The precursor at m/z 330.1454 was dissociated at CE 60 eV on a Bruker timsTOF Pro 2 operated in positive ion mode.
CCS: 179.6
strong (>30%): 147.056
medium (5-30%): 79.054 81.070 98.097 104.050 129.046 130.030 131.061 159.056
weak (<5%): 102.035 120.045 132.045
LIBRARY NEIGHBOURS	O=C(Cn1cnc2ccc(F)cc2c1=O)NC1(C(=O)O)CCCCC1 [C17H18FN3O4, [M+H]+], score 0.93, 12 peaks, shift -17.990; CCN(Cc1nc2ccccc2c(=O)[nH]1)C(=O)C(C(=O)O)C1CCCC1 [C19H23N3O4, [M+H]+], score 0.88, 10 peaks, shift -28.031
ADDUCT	[M+H]+
CANDIDATE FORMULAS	C17H19N3O4 (+1.7 ppm), C10H16F5N7 (-1.9 ppm), C11H21F2N3O6 (-5.2 ppm); 46 CHNOPSFCl formulas within 10 ppm
FORMULA	C17H19N3O4
PRECURSOR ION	C17H20N3O4+
SMILES	O=C(Cn1cnc2ccccc2c1=O)NC1(C(=O)O)CCCCC1
NAME	1-[2-(4-oxo-3,4-dihydroquinazolin-3-yl)acetamido]cyclohexane-1-carboxylic acid
